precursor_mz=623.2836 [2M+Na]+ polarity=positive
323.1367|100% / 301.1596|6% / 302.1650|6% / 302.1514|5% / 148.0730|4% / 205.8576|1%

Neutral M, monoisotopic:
300.1474
Which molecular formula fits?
C17H20N2O3
Precursor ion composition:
C34H40N4NaO6+
Key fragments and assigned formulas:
323.1367 C17H20N2NaO3+, 148.0730 C7H11NNaO+
Report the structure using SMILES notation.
Cc1cn(CC(=O)N2CCC(C)(C(=O)O)C2)c2ccccc12
Instrument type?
Bruker timsTOF Pro 2
Which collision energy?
60 eV
Collision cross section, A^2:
226.1
